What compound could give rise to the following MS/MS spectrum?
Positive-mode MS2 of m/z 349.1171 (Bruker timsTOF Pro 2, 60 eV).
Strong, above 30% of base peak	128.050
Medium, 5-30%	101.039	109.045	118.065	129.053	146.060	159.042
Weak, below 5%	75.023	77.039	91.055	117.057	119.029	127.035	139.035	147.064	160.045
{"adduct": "[M+H]+", "neutral_mass": "348.1086", "fragments": "159.042 C8H6F3+; 146.060 C9H8NO+; 128.050 C9H6N+; 109.045 C7H6F+; 101.039 C8H5+", "formula": "C18H15F3N2O2", "rdbe": "11", "name": "2-oxo-N-{[4-(trifluoromethyl)phenyl]methyl}-1,2,3,4-tetrahydroquinoline-4-carboxamide", "smiles": "O=C1CC(C(=O)NCc2ccc(C(F)(F)F)cc2)c2ccccc2N1"}
